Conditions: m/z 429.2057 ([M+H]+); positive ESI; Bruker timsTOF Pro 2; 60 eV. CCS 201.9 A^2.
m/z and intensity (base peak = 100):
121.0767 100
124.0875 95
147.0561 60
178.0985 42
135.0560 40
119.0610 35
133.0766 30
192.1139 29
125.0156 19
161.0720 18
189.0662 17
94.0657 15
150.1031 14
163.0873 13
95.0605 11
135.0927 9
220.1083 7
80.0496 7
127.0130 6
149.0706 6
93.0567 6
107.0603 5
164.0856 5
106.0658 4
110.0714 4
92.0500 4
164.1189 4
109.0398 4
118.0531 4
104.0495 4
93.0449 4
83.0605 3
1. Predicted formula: C23H29ClN4O2
2. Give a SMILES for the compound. CN1C(=O)CCC(C(=O)NCC2(c3cccc(Cl)c3)CCCC2)C1c1cnn(C)c1
3. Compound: N-{[1-(3-chlorophenyl)cyclopentyl]methyl}-1-methyl-2-(1-methyl-1H-pyrazol-4-yl)-6-oxopiperidine-3-carboxamide
